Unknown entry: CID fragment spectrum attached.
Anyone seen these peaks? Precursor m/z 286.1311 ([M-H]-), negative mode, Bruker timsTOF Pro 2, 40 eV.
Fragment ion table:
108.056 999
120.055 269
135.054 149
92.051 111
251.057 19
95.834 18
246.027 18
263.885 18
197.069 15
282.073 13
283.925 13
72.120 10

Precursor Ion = C14H16N5O2-
Formula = C14H17N5O2
Groups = amide; pyridine
Smiles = Cc1ccncc1C(=O)NCC1CCOC1c1ncn[nH]1
